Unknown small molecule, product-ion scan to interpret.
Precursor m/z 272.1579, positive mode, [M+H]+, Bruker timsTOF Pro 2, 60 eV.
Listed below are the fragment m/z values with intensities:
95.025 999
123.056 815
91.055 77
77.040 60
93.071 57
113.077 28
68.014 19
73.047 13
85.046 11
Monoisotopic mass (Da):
271.1496
Fragment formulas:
123.056 C6H7N2O+; 95.025 C4H3N2O+
m/z 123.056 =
C6H7N2O+
Fragment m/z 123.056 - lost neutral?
C7H13F2N
What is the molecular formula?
C13H19F2N3O
What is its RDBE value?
5
Which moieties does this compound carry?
amide, imidazole
Report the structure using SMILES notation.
CCn1cnc(C(=O)NC2(C)CCC(F)(F)CC2)c1
